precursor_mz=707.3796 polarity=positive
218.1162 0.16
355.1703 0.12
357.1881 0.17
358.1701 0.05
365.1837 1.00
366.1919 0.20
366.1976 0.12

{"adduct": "[2M+Na]+", "neutral_mass": "342.1943", "formula": "C20H26N2O3", "fragments": "365.1837 C20H26N2NaO3+; 218.1162 C11H17NNaO2+", "smiles": "O=C1CC2(CCCC2)C(=O)N1CC(O)CN1CCc2ccccc2C1", "instrument": "Bruker timsTOF Pro 2", "collision_energy": "60 eV", "ccs": "266.5"}
